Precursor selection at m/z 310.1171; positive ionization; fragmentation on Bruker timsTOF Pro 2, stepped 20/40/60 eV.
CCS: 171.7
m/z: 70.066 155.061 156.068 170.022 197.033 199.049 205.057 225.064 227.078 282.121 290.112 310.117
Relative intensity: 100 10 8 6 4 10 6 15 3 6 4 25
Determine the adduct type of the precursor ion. [M+H]+. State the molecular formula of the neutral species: C15H14F3N3O. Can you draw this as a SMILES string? N#Cc1ccc(NC2CCN(C3CC3)C2=O)cc1C(F)(F)F.
